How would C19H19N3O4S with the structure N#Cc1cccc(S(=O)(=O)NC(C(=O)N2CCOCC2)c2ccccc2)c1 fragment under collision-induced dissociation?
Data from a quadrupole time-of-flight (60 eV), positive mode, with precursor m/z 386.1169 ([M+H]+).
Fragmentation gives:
moz = { 77.0390, 79.0546, 91.0547, 102.0343, 103.0547, 105.0704, 117.0579, 132.0817, 176.1078 };
relInt = { 0.05, 0.08, 0.27, 0.10, 0.08, 0.75, 0.06, 0.10, 1.00 };
label = ["C6H5+", "C6H7+", "C7H7+", "C7H4N+", "C8H7+", "", "C8H7N+", "C9H10N+", "C11H14NO+"]
